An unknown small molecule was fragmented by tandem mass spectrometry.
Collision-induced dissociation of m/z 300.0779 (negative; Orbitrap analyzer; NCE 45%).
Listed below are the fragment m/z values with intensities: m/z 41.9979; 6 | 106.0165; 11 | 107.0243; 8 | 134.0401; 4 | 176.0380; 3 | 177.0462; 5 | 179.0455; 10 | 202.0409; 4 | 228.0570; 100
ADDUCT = [M-H]-
FORMULA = C15H12FN3O3
SMILES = CCOC(=O)c1cn2cc(-c3ccc(F)cc3)[nH]c(=O)c2n1
